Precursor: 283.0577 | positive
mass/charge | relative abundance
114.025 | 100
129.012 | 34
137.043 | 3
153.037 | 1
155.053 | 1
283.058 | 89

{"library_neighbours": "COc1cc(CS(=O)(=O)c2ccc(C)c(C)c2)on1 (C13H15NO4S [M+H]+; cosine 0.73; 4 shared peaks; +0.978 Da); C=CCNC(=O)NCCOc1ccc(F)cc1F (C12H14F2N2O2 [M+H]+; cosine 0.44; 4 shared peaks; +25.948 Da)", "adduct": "[M+H]+", "neutral_mass": "282.0497", "candidate_formulas": "C12H14N2O2S2 (+2.7 ppm), C10H11N4O4P (-4.8 ppm), C7H6F4N6O2 (+5.6 ppm), C8H14N2O7S (-6.2 ppm), C9H12F2N2O4S (+6.5 ppm); 54 CHNOPSFCl formulas within 10 ppm", "formula": "C12H14N2O2S2", "groups": "sulfone, benzene ring", "smiles": "Cc1ccc(S(=O)(=O)Cc2snnc2C)cc1C", "instrument": "Bruker timsTOF Pro 2", "collision_energy": "20 eV", "ccs": "166.5"}
